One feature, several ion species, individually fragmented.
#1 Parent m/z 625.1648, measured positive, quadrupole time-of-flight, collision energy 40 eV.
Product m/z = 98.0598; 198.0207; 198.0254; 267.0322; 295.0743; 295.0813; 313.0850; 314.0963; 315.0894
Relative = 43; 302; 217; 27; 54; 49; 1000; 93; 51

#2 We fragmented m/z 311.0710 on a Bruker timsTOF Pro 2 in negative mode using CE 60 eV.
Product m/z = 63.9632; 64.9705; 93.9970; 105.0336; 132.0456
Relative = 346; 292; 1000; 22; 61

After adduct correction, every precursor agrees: 312.0788 from 625.1648 as [2M+H]+, 312.0783 from 311.0710 as [M-H]-.
Q: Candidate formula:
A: C13H16N2O5S
Q: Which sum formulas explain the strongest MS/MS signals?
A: from the [2M+H]+ precursor, 313.0850 C13H17N2O5S+, 198.0207 C8H8NO3S+, 98.0598 C5H8NO+
Q: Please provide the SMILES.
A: CNS(=O)(=O)c1cccc(C(=O)N2CCC(C(=O)O)C2)c1
